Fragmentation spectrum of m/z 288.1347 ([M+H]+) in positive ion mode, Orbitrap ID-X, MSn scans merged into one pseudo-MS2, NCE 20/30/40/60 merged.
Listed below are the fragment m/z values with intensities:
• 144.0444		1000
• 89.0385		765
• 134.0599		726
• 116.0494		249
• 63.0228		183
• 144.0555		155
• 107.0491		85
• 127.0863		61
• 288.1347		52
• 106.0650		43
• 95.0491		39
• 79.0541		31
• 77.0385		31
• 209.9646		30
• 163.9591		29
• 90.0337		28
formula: C15H17N3O3
smiles: NC(=O)C1(O)CCN(C(=O)c2cccc3cc[nH]c23)CC1
